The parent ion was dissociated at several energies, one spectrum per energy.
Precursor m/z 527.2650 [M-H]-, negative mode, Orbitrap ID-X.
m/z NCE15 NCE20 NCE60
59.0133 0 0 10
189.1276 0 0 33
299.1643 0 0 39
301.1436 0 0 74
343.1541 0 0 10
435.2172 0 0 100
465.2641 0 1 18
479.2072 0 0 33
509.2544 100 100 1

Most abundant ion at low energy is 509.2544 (C30H37O7-); at high energy it is 435.2172 (C27H31O5-).
Fragments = 509.2544 C30H37O7-; 479.2072 C28H31O7-; 465.2641 C29H37O5-; 435.2172 C27H31O5-; 343.1541 C20H23O5-; 301.1436 C18H21O4-; 299.1643 C19H23O3-; 189.1276 C13H17O-
Formula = C30H40O8
Smiles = CC(CC(=O)CC(C)C1CC(=O)C2(C)C3=C(C(=O)C(O)C12C)C1(C)CCC(=O)C(C)(C)C1CC3=O)C(=O)O
Name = Deacetyl ganoderic acid F
